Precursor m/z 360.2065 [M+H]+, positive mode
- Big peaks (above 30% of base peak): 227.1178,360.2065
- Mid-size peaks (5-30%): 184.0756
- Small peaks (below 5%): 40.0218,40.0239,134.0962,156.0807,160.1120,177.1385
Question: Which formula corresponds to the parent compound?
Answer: C23H25N3O
Question: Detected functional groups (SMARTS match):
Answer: amide, tertiary amine, benzene ring
Question: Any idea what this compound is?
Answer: 2-(1-PHENYL-1H-PYRROL-2-YL)-N-[2-(1,2,3,4-TETRAHYDROISOQUINOLIN-2-YL)ETHYL]ACETAMIDE
Question: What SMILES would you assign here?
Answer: O=C(Cc1cccn1-c1ccccc1)NCCN1CCc2ccccc2C1
Question: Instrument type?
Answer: Orbitrap ID-X
Question: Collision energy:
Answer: NCE 20
